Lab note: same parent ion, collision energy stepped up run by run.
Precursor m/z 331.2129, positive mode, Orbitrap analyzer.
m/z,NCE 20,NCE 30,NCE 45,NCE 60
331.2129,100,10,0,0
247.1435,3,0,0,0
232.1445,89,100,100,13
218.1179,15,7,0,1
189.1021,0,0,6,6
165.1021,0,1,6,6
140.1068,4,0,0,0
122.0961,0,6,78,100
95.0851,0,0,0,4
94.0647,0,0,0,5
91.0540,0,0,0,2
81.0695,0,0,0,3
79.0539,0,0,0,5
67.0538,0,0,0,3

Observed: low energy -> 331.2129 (C18H27N4O2+) base peak; high energy -> 122.0961 (C8H12N+) base peak.
1. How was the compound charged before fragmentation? [M+H]+
2. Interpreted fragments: 232.1445 C13H18N3O+, 122.0961 C8H12N+
3. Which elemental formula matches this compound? C18H26N4O2
4. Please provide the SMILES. O=C(CN1CC2CCCC2(c2nnc(C3CC3)o2)C1)NCC1CC1
